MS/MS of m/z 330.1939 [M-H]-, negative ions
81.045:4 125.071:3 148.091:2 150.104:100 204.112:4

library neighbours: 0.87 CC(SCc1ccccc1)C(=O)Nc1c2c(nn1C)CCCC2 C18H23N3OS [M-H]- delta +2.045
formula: C17H25N5O2
precursor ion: C17H24N5O2-
rdbe: 8
name: 4-(3-propyl-1,2,4-oxadiazol-5-yl)-1-[3-(1H-pyrazol-5-yl)piperidin-1-yl]butan-1-one
smiles: C(=O)(CCCc1nc(CCC)no1)N1CCCC(c2ccn[nH]2)C1
instrument: Bruker timsTOF Pro 2
collision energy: 40 eV
ccs: 182.6
